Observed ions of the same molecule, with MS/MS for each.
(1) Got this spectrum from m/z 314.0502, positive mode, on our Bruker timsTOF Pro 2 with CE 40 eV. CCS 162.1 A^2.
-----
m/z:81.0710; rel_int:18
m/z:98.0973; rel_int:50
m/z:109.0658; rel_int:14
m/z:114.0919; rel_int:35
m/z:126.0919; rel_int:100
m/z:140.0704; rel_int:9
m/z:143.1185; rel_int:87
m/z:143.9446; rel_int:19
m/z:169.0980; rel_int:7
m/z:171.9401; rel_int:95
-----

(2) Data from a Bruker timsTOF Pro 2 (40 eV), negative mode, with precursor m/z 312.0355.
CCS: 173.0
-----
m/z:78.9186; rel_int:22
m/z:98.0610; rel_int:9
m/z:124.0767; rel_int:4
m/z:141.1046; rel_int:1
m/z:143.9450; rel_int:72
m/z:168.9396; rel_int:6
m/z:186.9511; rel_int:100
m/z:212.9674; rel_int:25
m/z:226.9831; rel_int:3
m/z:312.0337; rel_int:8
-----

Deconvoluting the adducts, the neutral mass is 313.0429 from 314.0502 as [M+H]+, 313.0428 from 312.0355 as [M-H]-.
Molecular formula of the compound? C12H16BrN3O2. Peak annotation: from the [M-H]- precursor, 212.9674 C7H6BrN2O-; 186.9511 C5H4BrN2O-; 143.9450 C4H3BrN-; 98.0610 C5H8NO-; 78.9186 Br-. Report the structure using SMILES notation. CC1CCC(C(N)=O)CN1C(=O)c1cc(Br)c[nH]1.
